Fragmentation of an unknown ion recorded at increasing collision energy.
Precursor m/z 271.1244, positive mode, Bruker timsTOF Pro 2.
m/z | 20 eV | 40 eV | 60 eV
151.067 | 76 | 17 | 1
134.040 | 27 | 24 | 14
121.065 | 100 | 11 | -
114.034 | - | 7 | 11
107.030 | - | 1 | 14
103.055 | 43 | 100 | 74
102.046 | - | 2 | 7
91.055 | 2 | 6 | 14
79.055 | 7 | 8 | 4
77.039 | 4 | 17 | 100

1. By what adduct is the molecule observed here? [M+H]+
2. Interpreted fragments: 151.067 C8H8FN2+, 134.040 C8H5FN+, 121.065 C8H9O+, 114.034 C8H4N+, 107.030 C7H4F+, 91.055 C7H7+
3. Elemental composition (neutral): C16H15FN2O
4. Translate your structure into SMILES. N#Cc1cc(CNC(CO)c2ccccc2)ccc1F
